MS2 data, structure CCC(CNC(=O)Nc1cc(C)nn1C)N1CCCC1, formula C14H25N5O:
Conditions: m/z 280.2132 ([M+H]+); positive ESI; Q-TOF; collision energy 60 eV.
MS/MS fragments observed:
+++ 30-100%: 72.081 [C4H10N+] / 84.081 [C5H10N+] / 97.064 / 112.087 [C5H10N3+] / 138.068 [C6H8N3O+] | ++ 5-30%: 68.050 [C4H6N+] / 69.045 / 70.065 [C4H8N+] / 95.060 [C5H7N2+] / 96.056 [C4H6N3+] / 110.072 [C5H8N3+] / 126.129 [C8H16N+]
CCS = 169.5
